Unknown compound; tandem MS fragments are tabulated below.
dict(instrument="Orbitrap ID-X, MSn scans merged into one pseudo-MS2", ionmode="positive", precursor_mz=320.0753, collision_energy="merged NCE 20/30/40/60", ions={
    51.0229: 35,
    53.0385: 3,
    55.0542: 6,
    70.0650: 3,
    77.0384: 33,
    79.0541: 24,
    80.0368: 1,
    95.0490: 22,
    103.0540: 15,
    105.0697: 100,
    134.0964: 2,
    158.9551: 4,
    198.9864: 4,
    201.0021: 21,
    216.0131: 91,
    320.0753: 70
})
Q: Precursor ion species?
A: [M+H]+
Q: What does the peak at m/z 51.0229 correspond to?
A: C4H3+
Q: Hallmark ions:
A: 77.0384 = phenyl
Q: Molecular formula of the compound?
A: C15H18BrN3
Q: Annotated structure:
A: CC(c1ccccc1)N1CC(Cn2cc(Br)cn2)C1
Q: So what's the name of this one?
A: 4-bromo-1-{[1-(1-phenylethyl)azetidin-3-yl]methyl}-1H-pyrazole
